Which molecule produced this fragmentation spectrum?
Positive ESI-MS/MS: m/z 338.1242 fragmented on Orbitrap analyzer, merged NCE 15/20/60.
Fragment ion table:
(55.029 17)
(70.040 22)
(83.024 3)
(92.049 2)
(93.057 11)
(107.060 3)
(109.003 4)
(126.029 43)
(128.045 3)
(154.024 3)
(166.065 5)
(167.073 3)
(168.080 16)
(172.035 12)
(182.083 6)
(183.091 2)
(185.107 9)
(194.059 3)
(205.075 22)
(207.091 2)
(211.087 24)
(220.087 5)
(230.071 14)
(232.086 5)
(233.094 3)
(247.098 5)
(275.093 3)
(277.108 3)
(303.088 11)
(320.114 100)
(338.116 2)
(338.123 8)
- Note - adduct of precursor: [M+H]+
- Neutral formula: C17H15N5O3
- In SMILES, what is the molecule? c1ccc(Nc2ccccc2)c(NC(=O)c2[nH]c(=O)[nH]c(=O)c2N)c1
- Best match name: 5-amino-2,6-dioxo-N-[2-(phenylamino)phenyl]-1,2,3,6-tetrahydropyrimidine-4-carboxamide
